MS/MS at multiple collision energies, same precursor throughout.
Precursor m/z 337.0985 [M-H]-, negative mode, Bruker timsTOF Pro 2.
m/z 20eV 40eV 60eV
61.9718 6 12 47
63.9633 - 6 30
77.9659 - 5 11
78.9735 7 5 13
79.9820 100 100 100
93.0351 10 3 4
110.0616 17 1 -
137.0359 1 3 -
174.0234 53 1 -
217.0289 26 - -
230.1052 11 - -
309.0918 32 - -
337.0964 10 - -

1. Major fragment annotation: 309.0918 C14H17N2O4S-, 217.0289 C7H9N2O4S-, 174.0234 C6H8NO3S-, 110.0616 C6H8NO-, 79.9820 H2NO2S-, 78.9735 HNO2S-, 77.9659 NO2S-, 63.9633 O2S-
2. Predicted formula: C14H18N4O4S
3. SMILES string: C#CCCC1(CCNC(=O)c2c(C)oc(C)c2S(N)(=O)=O)N=N1
4. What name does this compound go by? N-{2-[3-(but-3-yn-1-yl)-3H-diazirin-3-yl]ethyl}-2,5-dimethyl-4-sulfamoylfuran-3-carboxamide
